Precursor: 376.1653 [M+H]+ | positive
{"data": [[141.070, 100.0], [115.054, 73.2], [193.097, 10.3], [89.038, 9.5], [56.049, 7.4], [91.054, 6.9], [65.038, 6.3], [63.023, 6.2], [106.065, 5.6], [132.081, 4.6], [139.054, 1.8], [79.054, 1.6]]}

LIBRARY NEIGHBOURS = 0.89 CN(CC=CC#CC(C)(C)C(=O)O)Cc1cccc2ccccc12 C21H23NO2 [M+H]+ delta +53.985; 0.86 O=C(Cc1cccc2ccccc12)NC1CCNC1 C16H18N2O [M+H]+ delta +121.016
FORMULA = C22H21N3O3
PRECURSOR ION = C22H22N3O3+
SMILES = O=C(NCc1cccc2ccccc12)NCC1CN(c2ccccc2)C(=O)O1
INSTRUMENT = Orbitrap ID-X, MSn scans merged into one pseudo-MS2
COLLISION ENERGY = merged NCE 15/20/40/60
